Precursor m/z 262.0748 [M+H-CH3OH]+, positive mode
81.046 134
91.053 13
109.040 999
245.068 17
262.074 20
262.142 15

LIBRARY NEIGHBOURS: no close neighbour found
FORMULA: C14H16ClN3O2
PRECURSOR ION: C13H13ClN3O+
FRAGMENTS: 109.040 C5H5N2O+, 81.046 C4H5N2+
NAME: N-[2-(4-chlorophenyl)-2-methoxyethyl]-1-methyl-1H-imidazole-4-carboxamide
SMILES: COC(CNC(=O)c1cn(C)cn1)c1ccc(Cl)cc1
INSTRUMENT: Bruker timsTOF Pro 2
COLLISION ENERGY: stepped 20/40/60 eV
CCS: 168.3
